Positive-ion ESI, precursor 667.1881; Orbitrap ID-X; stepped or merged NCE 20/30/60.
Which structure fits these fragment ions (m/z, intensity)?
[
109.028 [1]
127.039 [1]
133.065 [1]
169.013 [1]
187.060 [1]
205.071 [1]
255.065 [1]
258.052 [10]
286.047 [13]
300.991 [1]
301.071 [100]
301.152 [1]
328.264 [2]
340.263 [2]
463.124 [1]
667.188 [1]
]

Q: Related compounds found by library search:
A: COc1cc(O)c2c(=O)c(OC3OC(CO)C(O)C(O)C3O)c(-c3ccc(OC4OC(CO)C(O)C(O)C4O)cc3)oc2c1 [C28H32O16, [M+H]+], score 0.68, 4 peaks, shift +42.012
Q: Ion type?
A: [M+H]+
Q: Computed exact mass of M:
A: 666.1796
Q: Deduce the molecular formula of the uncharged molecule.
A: C30H34O17
Q: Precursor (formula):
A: C30H35O17+
Q: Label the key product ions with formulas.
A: 301.071 C16H13O6+; 286.047 C15H10O6+; 258.052 C14H10O5+
Q: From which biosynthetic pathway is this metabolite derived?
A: Shikimates and Phenylpropanoids; Flavonoids
Q: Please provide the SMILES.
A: COc1ccc(-c2cc(=O)c3c(O)cc(OC4OC(CO)C(O)C(O)C4OC4OC(COC(C)=O)C(O)C(O)C4O)c(O)c3o2)cc1
Q: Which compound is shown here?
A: 7-[2-O-(6-O-Acetyl-beta-D-allopyranosyl)-beta-D-glucopyranosyloxy]-5,8-dihydroxy-4'-methoxyflavone
Q: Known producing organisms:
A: Stachys recta, Stachys palaestina and 6 more
